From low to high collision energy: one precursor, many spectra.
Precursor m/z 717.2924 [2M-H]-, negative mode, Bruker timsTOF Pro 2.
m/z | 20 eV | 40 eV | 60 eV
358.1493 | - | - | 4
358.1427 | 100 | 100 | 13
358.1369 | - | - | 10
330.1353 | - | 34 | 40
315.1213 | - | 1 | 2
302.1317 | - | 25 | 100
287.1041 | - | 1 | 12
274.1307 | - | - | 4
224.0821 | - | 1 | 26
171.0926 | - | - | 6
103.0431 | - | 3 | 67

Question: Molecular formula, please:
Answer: C19H17N7O
Question: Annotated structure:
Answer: Cc1nn(-c2ccccc2)c(C)c1C(=O)Nc1cccc(-c2nnn[nH]2)c1
